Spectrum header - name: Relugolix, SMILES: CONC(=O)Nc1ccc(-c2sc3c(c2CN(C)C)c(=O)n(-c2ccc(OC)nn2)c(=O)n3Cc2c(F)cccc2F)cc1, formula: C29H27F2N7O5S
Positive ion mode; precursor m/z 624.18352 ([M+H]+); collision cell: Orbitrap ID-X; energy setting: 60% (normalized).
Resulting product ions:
'152.04517' '100', '227.02704' '38', '127.03517' '28', '199.03215' '10', '226.01924' '5', '137.03438' '3', '253.00578' '3', '335.05804' '3', '336.06607' '2'
